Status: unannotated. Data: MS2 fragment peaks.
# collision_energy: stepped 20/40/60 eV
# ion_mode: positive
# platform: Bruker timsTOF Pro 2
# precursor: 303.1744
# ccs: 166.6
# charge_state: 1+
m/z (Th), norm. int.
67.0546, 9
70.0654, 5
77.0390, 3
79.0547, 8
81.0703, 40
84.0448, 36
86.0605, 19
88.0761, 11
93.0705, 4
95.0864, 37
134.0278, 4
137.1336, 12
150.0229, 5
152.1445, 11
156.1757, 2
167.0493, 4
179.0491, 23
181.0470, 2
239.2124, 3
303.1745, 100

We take [M+H]+, so the intact neutral weighs 303.1744 - 1.0073 = 302.1671 Da.
Q: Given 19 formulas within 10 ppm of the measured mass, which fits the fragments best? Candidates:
C12H20F2N6O +1.5 ppm, 87%
C14H26N2O3S +2.3 ppm, 99%
C14H23FN2O4 +9.7 ppm, 83%
C14H26N2O3S was retained as the molecular formula: +2.3 ppm, RDBE 3, best fragment agreement.
Annotated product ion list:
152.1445 C10H18N+, loss of C4H9NO3S
137.1336 C10H17+, loss of C4H10N2O3S
95.0864 C7H11+, loss of C7H16N2O3S
88.0761 C4H10NO+, loss of C10H17NO2S
86.0605 C4H8NO+, loss of C10H19NO2S
84.0448 C4H6NO+, loss of C10H21NO2S
81.0703 C6H9+, loss of C8H18N2O3S
The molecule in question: 4-[(2-cyclohexylpyrrolidin-1-yl)sulfonyl]morpholine (C14H26N2O3S), SMILES O=S(=O)(N1CCOCC1)N1CCCC1C1CCCCC1.
